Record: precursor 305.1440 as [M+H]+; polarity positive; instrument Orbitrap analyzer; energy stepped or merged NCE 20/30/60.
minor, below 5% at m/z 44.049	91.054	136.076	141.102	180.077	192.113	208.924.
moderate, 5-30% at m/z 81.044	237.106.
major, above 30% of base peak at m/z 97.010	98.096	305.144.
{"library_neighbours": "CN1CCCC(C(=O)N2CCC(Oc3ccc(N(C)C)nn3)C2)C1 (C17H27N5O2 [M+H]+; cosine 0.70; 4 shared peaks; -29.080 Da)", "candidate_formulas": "C20H17FN2 (-2.8 ppm), C15H20N4OS (+3.1 ppm), C9H22F2N4O3S (-4.4 ppm); 16 CHNOPSFCl formulas within 5 ppm", "formula": "C15H20N4OS", "fragments": "237.106 C12H17N2OS+; 98.096 C6H12N+; 97.010 C5H5S+", "groups": "urea, piperidine, thiophene, imidazole", "smiles": "c1csc(CNC(=O)N2CCC(Cn3ccnc3)CC2)c1"}
